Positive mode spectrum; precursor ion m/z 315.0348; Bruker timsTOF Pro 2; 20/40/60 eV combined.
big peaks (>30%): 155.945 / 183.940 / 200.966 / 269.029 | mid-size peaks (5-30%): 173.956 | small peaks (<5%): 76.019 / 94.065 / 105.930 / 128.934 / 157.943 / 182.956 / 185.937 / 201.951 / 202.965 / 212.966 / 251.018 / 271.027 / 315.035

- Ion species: [M+H]+
- what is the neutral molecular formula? C12H15BrN2O3
- Which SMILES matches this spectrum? CCC(C)C(NC(=O)c1ccc(Br)cn1)C(=O)O
